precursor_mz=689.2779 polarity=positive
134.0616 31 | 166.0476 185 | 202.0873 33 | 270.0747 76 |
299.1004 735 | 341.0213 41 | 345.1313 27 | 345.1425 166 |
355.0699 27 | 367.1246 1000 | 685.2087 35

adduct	[2M+H]+
formula	C16H19F3N2O3
precursor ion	C32H39F6N4O6+
rdbe	7
smiles	C(C)OCc1cccc(NC(=O)C2CC(=O)N(CC(F)(F)F)C2)c1
name	N-[3-(ethoxymethyl)phenyl]-5-oxo-1-(2,2,2-trifluoroethyl)pyrrolidine-3-carboxamide
instrument	Bruker timsTOF Pro 2
collision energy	20/40/60 eV combined
ccs	238.6
